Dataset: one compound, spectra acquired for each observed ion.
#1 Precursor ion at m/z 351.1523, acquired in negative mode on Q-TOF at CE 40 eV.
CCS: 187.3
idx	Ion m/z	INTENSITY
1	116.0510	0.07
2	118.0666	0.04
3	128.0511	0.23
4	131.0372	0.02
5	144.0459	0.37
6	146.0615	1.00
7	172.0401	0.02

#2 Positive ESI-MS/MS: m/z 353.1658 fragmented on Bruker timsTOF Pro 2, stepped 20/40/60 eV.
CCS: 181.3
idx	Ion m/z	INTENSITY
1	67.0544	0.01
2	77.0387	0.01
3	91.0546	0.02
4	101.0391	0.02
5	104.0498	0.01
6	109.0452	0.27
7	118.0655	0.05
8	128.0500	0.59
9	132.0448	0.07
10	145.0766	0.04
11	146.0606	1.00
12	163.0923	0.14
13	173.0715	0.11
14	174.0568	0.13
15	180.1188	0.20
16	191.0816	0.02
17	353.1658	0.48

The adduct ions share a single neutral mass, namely 352.1596 from 351.1523 as [M-H]-; 352.1585 from 353.1658 as [M+H]+.
{"formula": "C21H21FN2O2", "fragments": "from the [M+H]+ precursor, 180.1188 C11H15FN+, 163.0923 C11H12F+, 146.0606 C9H8NO+, 128.0500 C9H6N+, 109.0452 C7H6F+", "smiles": "O=C(CC1C(=O)Nc2ccccc21)NC1CCC(c2cccc(F)c2)C1", "name": "N-[3-(3-fluorophenyl)cyclopentyl]-2-(2-oxo-2,3-dihydro-1H-indol-3-yl)acetamide"}
